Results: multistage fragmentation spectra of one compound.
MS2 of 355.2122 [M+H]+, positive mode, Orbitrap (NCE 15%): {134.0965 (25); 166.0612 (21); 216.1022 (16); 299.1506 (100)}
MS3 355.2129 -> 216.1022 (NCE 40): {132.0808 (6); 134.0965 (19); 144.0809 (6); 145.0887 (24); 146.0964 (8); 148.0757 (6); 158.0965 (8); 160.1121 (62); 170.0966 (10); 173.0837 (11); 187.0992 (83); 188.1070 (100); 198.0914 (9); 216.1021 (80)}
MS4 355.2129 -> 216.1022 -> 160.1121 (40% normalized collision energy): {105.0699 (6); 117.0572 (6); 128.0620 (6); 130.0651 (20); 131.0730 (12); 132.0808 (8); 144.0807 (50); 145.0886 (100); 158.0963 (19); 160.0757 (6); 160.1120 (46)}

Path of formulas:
C20H27N4O2+ -(C7H13N3)-> C13H14NO2+ -(C2O2)-> C11H14N+
What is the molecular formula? C20H26N4O2. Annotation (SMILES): Cc1cccc(N2CC(C(=O)Nc3ccnn3C(C)(C)C)CC2=O)c1C.
